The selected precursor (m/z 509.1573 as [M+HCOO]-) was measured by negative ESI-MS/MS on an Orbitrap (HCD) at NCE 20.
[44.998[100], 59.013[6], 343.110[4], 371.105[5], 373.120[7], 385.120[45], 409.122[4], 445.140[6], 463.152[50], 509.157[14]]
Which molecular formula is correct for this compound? C24H29ClO7
Identify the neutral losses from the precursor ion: CH2O2 (formic acid from the adduct) to 463.152
What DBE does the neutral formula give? 10
Assigned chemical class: Benzenoids > Benzene and substituted derivatives
Groups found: alcohol; benzene ring; aryl chloride
Predicted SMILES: OCC1OC(c2ccc(Cl)c(Cc3ccc(OCCOC4CC4)cc3)c2)C(O)C(O)C1O
Putative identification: Bexagliflozin
